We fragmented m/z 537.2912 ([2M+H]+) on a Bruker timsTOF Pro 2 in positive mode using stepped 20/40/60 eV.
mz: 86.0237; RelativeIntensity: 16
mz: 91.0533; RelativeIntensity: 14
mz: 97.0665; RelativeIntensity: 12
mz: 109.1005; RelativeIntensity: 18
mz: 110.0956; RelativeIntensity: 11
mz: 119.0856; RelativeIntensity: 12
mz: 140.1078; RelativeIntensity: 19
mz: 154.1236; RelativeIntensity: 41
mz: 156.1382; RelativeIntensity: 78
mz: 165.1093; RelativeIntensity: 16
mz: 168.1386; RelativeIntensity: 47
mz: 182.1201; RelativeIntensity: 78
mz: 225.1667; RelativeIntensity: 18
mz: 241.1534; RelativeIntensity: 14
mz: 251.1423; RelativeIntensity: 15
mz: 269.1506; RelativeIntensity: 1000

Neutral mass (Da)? 268.1423. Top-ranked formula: C13H20N2O4. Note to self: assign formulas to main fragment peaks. 269.1506 C13H21N2O4+, 168.1386 C10H18NO+, 156.1382 C9H18NO+, 154.1236 C9H16NO+. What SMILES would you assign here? O=C1NC(C(=O)N2CCC3(CCOCC3)CC2)CO1.
